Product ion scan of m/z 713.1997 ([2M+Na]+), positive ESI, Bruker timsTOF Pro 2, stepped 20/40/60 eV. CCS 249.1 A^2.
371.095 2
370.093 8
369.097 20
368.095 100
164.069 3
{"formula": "C15H20FNO5S", "fragments": "164.069 C7H11NNaO2+", "smiles": "COCC1(C(=O)OC)CCCCN1S(=O)(=O)c1cccc(F)c1"}
